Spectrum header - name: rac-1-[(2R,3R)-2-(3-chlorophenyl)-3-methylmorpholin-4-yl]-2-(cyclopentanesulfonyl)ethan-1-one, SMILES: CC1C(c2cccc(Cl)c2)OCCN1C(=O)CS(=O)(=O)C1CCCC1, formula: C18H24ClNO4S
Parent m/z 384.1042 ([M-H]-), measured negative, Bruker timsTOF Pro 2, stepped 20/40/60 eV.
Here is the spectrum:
30-100%: m/z 173.0276 [C7H9O3S-], 384.1037 [C18H23ClNO4S-]
5-30%: m/z 78.9854 [CH3O2S-], 147.0481 [C6H11O2S-], 167.0262 [C9H8ClO-]
0-5%: m/z 103.9568 [C2O3S-]
